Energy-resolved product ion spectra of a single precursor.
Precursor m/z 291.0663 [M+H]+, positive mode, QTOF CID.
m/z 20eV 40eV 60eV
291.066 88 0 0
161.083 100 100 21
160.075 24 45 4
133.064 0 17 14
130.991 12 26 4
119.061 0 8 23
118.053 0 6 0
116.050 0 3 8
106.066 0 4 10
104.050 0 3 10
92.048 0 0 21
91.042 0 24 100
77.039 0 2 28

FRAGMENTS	161.083 C8H9N4+, 130.991 C3H3N2O2S+, 77.039 C6H5+
FORMULA	C11H10N6O2S
SMILES	O=S(=O)(Nc1ncn(-c2ccccc2)n1)c1c[nH]cn1
